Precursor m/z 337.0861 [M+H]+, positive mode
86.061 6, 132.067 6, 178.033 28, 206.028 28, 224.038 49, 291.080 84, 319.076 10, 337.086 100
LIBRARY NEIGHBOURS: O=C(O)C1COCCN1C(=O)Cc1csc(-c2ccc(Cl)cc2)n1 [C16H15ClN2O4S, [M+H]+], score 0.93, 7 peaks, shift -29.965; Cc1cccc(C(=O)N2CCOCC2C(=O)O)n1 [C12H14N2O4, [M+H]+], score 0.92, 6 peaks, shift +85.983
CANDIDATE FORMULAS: C12H14F6O4 (-2.4 ppm), C15H16N2O5S (+2.5 ppm), C16H17O6P (+7.6 ppm); 103 CHNOPSFCl formulas within 10 ppm
FORMULA: C15H16N2O5S
FRAGMENTS: 291.080 C14H15N2O3S+; 206.028 C10H8NO2S+; 178.033 C9H8NOS+
NEUTRAL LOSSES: CH2O2 (formic acid (or H2O + CO)) to 291.080
SMILES: c1ccc(-c2nc(CC(=O)N3CCOCC3C(=O)O)c(C)o2)s1
NAME: 4-{2-[5-methyl-2-(thiophen-2-yl)-1,3-oxazol-4-yl]acetyl}morpholine-3-carboxylic acid
INSTRUMENT: Bruker timsTOF Pro 2
COLLISION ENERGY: 20 eV
CCS: 177.3
